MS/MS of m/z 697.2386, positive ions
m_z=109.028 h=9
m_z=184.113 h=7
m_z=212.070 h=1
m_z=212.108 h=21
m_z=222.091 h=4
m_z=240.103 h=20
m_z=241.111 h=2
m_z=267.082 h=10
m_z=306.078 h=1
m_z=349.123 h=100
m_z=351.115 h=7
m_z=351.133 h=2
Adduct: [2M+H]+
Formula: C17H20N2O4S
Precursor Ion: C34H41N4O8S2+
Name: N,N-dimethyl-1-(2-methylfuran-3-carbonyl)-1,2,3,4-tetrahydroquinoline-7-sulfonamide
Smiles: Cc1occc1C(=O)N1CCCc2ccc(S(=O)(=O)N(C)C)cc21
Instrument: Bruker timsTOF Pro 2
Collision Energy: stepped 20/40/60 eV
Ccs: 247.7
